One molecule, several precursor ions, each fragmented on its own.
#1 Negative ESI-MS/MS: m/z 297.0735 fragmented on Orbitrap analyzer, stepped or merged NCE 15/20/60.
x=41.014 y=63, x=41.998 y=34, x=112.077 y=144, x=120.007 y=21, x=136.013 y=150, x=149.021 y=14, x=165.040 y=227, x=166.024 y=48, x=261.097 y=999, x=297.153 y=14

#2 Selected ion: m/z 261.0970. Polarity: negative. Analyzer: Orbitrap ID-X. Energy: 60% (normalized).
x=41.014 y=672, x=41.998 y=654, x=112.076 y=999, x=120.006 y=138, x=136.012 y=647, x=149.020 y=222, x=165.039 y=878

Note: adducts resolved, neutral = 262.1041 from 297.0735 as [M+Cl]-; 262.1043 from 261.0970 as [M-H]-.
- Neutral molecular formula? C10H13F3N4O
- Major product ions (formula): from the [M-H]- precursor, 165.039 C4H4F3N4-; 136.012 C3HF3N3-; 112.076 C6H10NO-; 41.998 CNO-
- SMILES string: O=C(NCc1nc(C(F)(F)F)n[nH]1)C1CCCC1
